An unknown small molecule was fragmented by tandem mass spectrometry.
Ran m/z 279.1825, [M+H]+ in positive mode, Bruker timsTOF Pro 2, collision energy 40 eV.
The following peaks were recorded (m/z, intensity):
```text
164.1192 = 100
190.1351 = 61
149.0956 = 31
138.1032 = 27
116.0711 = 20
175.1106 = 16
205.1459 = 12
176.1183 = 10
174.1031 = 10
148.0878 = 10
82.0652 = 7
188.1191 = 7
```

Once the [M+H]+ adduct is accounted for, M = 279.1825 - 1.0073 = 278.1752 Da.
10 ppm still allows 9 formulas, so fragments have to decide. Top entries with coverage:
C12H27N2O3P -2.5 ppm, 88%
C14H22N4O2 +3.4 ppm, 92%
C9H20F2N8 -9.6 ppm, 55%
Record: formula C14H22N4O2; mass accuracy +3.4 ppm; RDBE 6; chosen by fragment support.
What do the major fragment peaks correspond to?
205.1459 C11H17N4+, loss of C3H6O2 (methyl acetate or propionic acid)
190.1351 C11H16N3+, loss of C3H7NO2
174.1031 C10H12N3+, loss of C4H11NO2
164.1192 C9H14N3+, loss of C5H9NO2
148.0878 C8H10N3+, loss of C6H13NO2
138.1032 C7H12N3+, loss of C7H11NO2
116.0711 C5H10NO2+, loss of C9H13N3
The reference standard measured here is 2-methoxy-1-{4-[4-(propan-2-yl)pyrimidin-2-yl]piperazin-1-yl}ethan-1-one, C14H22N4O2, COCC(=O)N1CCN(c2nccc(C(C)C)n2)CC1.
